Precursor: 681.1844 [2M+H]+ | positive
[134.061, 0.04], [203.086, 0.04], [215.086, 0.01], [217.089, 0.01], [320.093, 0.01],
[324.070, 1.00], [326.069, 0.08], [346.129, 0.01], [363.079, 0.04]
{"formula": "C18H16N2O3S", "precursor_ion": "C36H33N4O6S2+", "name": "3-[(naphthalene-1-sulfonamido)methyl]benzamide", "smiles": "NC(=O)c1cccc(CNS(=O)(=O)c2cccc3ccccc23)c1", "instrument": "Bruker timsTOF Pro 2", "collision_energy": "60 eV", "ccs": "252.2"}
